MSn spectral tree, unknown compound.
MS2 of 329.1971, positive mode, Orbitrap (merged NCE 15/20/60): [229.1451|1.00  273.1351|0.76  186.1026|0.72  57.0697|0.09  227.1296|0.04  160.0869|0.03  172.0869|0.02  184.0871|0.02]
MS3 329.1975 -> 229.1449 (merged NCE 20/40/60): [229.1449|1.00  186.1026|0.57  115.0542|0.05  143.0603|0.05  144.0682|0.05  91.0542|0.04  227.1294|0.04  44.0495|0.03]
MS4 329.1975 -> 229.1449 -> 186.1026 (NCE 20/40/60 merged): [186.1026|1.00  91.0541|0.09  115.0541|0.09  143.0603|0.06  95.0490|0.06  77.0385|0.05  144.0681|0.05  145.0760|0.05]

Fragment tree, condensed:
C18H25N4O2+ -(C5H8O2)-> C13H17N4+ -(C2H5N)-> C11H12N3+
Adduct: [M+H]+
Formula: C18H24N4O2
Smiles: CC(C)(C)OC(=O)N1CCN(c2cc(-c3ccccc3)[nH]n2)CC1
